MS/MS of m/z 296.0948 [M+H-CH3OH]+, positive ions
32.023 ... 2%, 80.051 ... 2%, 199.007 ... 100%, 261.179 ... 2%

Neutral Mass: 327.1140
Formula: C15H21NO5S
Precursor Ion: C14H18NO4S+
Smiles: COC1CCC(NS(=O)(=O)c2cccc3c2OCCO3)CC1
Instrument: Bruker timsTOF Pro 2
Collision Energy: 20 eV
Ccs: 156.9
